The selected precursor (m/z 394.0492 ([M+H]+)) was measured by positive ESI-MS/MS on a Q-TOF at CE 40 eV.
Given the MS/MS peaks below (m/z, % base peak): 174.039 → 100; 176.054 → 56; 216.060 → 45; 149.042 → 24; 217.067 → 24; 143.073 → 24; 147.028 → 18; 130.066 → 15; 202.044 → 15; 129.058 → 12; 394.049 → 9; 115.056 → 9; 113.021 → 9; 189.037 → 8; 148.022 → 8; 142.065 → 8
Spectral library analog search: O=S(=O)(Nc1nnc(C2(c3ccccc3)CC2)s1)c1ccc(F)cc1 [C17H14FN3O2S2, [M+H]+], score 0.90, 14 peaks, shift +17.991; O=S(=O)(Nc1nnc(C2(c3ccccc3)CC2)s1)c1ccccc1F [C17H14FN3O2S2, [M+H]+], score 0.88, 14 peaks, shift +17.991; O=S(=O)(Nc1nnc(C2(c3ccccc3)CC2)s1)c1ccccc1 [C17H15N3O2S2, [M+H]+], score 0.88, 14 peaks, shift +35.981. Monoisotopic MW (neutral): 393.0417. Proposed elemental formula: C17H13F2N3O2S2. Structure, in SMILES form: O=S(=O)(Nc1nnc(C2(c3ccccc3)CC2)s1)c1ccc(F)c(F)c1.
